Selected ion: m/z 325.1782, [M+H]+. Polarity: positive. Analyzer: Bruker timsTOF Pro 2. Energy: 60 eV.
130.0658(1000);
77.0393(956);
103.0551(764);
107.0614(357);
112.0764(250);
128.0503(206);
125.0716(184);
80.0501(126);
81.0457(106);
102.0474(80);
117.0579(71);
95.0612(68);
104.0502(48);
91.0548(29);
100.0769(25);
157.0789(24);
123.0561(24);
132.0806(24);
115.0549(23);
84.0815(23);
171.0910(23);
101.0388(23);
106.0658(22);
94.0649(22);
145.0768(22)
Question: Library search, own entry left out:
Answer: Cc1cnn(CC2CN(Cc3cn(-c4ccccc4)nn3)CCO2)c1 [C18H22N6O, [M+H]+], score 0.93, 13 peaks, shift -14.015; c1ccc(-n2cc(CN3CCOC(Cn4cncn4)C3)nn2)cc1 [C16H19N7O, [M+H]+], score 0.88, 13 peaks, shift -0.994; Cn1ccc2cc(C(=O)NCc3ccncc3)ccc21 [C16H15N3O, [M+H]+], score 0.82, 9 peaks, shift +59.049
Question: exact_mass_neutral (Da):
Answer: 324.1699
Question: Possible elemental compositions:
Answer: C14H29O6P (+2.3 ppm), C17H20N6O (+3.3 ppm), C14H30ClN2O2P (-7.5 ppm); 33 CHNOPSFCl formulas within 10 ppm
Question: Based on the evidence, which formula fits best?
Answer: C17H20N6O
Question: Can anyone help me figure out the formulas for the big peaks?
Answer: 125.0716 C6H9N2O+; 112.0764 C6H10NO+; 107.0614 C6H7N2+; 80.0501 C5H6N+; 77.0393 C6H5+
Question: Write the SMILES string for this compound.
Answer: c1ccc(-n2cc(CN3CCOC(Cn4cccn4)C3)nn2)cc1
